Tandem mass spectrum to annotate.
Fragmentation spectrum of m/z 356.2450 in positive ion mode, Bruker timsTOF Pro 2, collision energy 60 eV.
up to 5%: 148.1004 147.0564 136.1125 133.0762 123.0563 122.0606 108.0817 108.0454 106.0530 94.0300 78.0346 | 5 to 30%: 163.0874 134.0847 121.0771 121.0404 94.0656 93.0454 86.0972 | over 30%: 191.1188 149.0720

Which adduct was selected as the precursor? [M+H]+. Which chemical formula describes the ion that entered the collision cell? C20H30N5O+. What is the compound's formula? C20H29N5O. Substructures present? amide; aniline nitrogen; pyridine; piperidine; imidazole. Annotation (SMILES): CCN(CCC)c1ccc(C(=O)N2CCCC(c3nccn3C)C2)cn1.
